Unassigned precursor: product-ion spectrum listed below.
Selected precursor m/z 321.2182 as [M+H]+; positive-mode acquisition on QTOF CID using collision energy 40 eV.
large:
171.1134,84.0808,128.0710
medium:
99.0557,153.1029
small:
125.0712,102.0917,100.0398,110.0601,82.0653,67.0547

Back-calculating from [M+H]+, 321.2182 - 1.0073 yields a neutral mass of 320.2109 Da.
Even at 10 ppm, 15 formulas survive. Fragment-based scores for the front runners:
C18H28N2O3 +2.9 ppm, 100%
C12H29N6O2P +6.1 ppm, 100%
C11H25FN8O2 +7.7 ppm, 100%
Result: C18H28N2O3 (+2.9 ppm, RDBE 6). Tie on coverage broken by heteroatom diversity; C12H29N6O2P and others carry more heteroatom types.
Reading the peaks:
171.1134 C8H15N2O2+, loss of C10H14O
153.1029 C8H13N2O+, loss of C10H16O2
128.0710 C6H10NO2+, loss of C12H19NO
125.0712 C6H9N2O+, loss of C12H20O2
110.0601 C6H8NO+, loss of C12H21NO2
102.0917 C5H12NO+, loss of C13H17NO2
100.0398 C4H6NO2+, loss of C14H23NO
99.0557 C4H7N2O+, loss of C14H22O2
84.0808 C5H10N+, loss of C13H19NO3; tetrahydropyridinium (piperidine type)
Explained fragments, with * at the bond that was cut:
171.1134 *CCNC(=O)N1CCC(O)CC1
153.1029 *CCNC(=O)N1CCC(*)CC1
128.0710 *C(=O)N1CCC(O)CC1
125.0712 *NC(=O)N1CCC(*)CC1
Annotation: CC(C)(C)c1ccccc1OCCNC(=O)N1CCC(O)CC1, C18H28N2O3
